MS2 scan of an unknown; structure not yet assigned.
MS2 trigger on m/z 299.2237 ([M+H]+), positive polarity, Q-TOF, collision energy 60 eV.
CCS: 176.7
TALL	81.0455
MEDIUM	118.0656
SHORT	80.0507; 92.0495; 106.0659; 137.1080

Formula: C18H26N4
Groups: tertiary amine; pyridine; pyrrolidine; pyrazole
Smiles: CC(C)Cn1cc(CN2CC(C)CC2c2cccnc2)cn1
Name: 3-(4-methyl-1-{[1-(2-methylpropyl)-1H-pyrazol-4-yl]methyl}pyrrolidin-2-yl)pyridine
